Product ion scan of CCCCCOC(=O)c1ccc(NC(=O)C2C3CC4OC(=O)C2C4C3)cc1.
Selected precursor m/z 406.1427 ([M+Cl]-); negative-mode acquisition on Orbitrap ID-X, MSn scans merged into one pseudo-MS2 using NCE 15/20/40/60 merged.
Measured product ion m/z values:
                  n            m/z (Th)  Relative intensity
===========================================================
                  1             91.0427                  41
                  2             92.0505                   7
                  3            135.0325                  49
                  4            136.0404                   5
                  5            145.0532                   9
                  6            146.0610                   5
                  7            163.0398                   6
                  8            190.0508                   7
                  9            206.1182                 100
                 10            260.1286                  35
                 11            304.1186                  16
                 12            370.1651                  41
                 13            406.1424                  19
